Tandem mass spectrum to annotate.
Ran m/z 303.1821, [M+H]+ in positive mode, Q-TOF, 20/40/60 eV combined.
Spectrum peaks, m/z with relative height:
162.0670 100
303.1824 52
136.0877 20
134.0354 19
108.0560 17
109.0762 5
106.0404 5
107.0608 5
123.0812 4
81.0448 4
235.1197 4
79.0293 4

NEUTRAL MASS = 302.1743
PRECURSOR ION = C16H23N4O2+
FRAGMENTS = 162.0670 C8H8N3O+, 136.0877 C7H10N3+, 134.0354 C6H4N3O+, 123.0812 C8H11O+, 109.0762 C6H9N2+, 108.0560 C5H6N3+, 107.0608 C6H7N2+, 106.0404 C5H4N3+
FORMULA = C16H22N4O2
RDBE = 8
GROUPS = urea, pyrimidine
SMILES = O=C(Nc1cnc(C2CC2)nc1)NC1CCOC(C2CC2)C1
